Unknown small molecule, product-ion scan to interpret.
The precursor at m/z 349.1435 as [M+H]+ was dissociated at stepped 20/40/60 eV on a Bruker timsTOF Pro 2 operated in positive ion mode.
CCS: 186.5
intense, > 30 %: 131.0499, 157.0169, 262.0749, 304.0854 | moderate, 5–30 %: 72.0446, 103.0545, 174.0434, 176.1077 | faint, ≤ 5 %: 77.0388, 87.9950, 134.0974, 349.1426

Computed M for [M+H]+: 349.1435 - 1.0073 = 348.1362
82 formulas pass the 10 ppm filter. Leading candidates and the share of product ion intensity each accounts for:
C12H18F2N6O4 +1.3 ppm, 100%
C15H20N6O2S -1.8 ppm, 100%
C17H21ClN4O2 +2.6 ppm, 100%
C16H21N4O3P +3.1 ppm, 100%
No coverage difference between C17H21ClN4O2 and C12H18F2N6O4 was observed; formula = C17H21ClN4O2 (+2.6 ppm, RDBE 9).
Annotated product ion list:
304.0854 C15H15ClN3O2+, loss of dimethylamine or ethylamine (C2H7N)
262.0749 C13H13ClN3O+, loss of C4H9NO
174.0434 C6H9ClN3O+, loss of C11H13NO
157.0169 C6H6ClN2O+, loss of C11H16N2O
131.0499 C9H7O+, loss of C8H15ClN4O
Structural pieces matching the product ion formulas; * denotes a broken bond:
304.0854 *C(=O)CC(NC(=O)c1nn(C)c(C)c1Cl)c1ccccc1
262.0749 *C(NC(=O)c1nn(C)c(C)c1Cl)c1ccccc1
174.0434 *NC(=O)c1nn(C)c(C)c1Cl
157.0169 *C(=O)c1nn(C)c(C)c1Cl
The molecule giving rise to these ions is Cc1c(Cl)c(C(=O)NC(CC(=O)N(C)C)c2ccccc2)nn1C (C17H21ClN4O2).
